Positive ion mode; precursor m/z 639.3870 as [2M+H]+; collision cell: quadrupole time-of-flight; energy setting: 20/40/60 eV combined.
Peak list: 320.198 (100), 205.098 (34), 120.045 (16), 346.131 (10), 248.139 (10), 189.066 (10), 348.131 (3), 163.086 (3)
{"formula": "C17H25N3O3", "rdbe": "7", "smiles": "CC(C)NC(=O)Nc1ccc(C(=O)N2CCOCC2(C)C)cc1", "name": "1-[4-(3,3-dimethylmorpholine-4-carbonyl)phenyl]-3-(propan-2-yl)urea"}
